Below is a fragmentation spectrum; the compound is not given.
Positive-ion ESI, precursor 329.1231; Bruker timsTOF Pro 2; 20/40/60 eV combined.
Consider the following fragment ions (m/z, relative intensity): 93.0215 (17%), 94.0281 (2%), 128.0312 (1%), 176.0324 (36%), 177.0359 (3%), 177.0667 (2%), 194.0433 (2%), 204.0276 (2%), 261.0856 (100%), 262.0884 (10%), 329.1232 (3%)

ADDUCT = [M+H]+
NEUTRAL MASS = 328.1147
PRECURSOR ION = C14H16F3N4O2+
FRAGMENTS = 261.0856 C11H12F3N2O2+, 176.0324 C7H5F3NO+
FORMULA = C14H15F3N4O2
RDBE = 8
GROUPS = amide; pyridine; pyrazole; trifluoromethyl
SMILES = CN(CCn1cccn1)C(=O)c1cccc(OCC(F)(F)F)n1
